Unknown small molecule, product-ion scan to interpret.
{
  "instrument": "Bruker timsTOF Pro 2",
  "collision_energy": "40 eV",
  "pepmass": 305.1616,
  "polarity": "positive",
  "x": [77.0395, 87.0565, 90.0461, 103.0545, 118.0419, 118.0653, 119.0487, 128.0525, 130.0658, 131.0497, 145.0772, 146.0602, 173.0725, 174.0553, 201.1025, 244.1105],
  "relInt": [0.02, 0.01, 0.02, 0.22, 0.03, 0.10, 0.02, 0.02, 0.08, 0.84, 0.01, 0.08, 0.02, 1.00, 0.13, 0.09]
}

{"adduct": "[M+H]+", "neutral_mass": "304.1535", "formula": "C15H20N4O3", "rdbe": "8", "groups": "alcohol; urea; benzene ring", "name": "1-{2-[4-(3-ethyl-1,2,4-oxadiazol-5-yl)phenyl]ethyl}-3-(2-hydroxyethyl)urea", "smiles": "CCc1noc(-c2ccc(CCNC(=O)NCCO)cc2)n1"}
